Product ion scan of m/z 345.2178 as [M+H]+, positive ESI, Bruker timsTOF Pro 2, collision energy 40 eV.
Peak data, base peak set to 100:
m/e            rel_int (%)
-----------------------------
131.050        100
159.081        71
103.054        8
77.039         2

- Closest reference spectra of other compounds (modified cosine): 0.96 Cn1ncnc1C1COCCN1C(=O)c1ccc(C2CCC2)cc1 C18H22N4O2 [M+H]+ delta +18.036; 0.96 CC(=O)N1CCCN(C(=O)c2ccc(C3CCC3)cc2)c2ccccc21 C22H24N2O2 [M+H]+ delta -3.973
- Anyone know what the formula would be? C20H28N2O3
- Best-matching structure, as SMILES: CCOC(=O)N(C)C1CCN(C(=O)c2ccc(C3CCC3)cc2)CC1
